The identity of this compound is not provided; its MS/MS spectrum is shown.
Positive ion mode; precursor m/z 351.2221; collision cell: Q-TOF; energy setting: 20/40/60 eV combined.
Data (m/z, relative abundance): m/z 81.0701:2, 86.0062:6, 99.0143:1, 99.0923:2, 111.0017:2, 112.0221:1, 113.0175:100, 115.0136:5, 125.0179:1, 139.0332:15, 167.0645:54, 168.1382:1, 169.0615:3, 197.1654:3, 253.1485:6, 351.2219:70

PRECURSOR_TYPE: [M+H]+. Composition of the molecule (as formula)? C18H30N4OS. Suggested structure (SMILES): N1(C2CCN(c3nccs3)CC2)CCN(C(=O)CCC(C)C)CC1.
